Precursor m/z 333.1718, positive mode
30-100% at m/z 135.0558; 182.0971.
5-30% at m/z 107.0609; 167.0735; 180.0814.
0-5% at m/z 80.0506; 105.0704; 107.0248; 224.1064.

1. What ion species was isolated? [M+H]+
2. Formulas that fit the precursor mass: C20H20N4O (+2.4 ppm), C11H27Cl2FN6 (-3.9 ppm), C13H17FN10 (+7.1 ppm); 42 CHNOPSFCl formulas within 10 ppm
3. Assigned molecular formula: C20H20N4O
4. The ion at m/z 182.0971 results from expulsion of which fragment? C7H9N3O
5. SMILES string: O=C(NC(Cc1ccccc1)c1ccccn1)c1cn2c(n1)CCC2
6. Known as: N-[2-phenyl-1-(pyridin-2-yl)ethyl]-5H,6H,7H-pyrrolo[1,2-a]imidazole-2-carboxamide
7. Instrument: Bruker timsTOF Pro 2
8. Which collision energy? 40 eV
9. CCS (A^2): 180.6
